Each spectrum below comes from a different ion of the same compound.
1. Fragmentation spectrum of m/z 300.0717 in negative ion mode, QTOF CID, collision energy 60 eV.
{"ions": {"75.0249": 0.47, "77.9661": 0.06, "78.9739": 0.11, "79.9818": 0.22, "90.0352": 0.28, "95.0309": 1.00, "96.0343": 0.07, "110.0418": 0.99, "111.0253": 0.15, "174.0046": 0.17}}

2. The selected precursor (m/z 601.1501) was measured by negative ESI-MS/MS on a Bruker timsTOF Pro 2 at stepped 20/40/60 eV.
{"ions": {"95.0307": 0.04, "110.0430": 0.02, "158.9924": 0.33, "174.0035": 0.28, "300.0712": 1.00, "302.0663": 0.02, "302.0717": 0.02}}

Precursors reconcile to 301.0790 from 300.0717 as [M-H]-; 301.0787 from 601.1501 as [2M-H]-.
Question: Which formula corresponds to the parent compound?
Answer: C13H16FNO4S
Question: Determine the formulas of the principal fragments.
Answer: from the [2M-H]- precursor, 300.0712 C13H15FNO4S-; 174.0035 C6H5FNO2S-; 158.9924 C6H4FO2S-; 95.0307 C6H4F-
Question: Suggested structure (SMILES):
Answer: O=C(O)C1(NS(=O)(=O)c2cccc(F)c2)CCCCC1
